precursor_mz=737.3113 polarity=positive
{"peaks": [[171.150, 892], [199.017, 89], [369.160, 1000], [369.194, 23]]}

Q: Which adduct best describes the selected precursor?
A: [2M+H]+
Q: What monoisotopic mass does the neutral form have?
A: 368.1518
Q: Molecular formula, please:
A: C16H24N4O4S
Q: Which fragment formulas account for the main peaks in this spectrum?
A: 199.017 C7H7N2O3S+; 171.150 C9H19N2O+
Q: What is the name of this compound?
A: N-(6-methanesulfonylpyridin-3-yl)-4-[(oxolan-2-yl)methyl]piperazine-1-carboxamide
Q: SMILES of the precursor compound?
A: CS(=O)(=O)c1ccc(NC(=O)N2CCN(CC3CCCO3)CC2)cn1
Q: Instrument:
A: Bruker timsTOF Pro 2
Q: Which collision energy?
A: 20/40/60 eV combined
Q: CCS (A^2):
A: 266.4
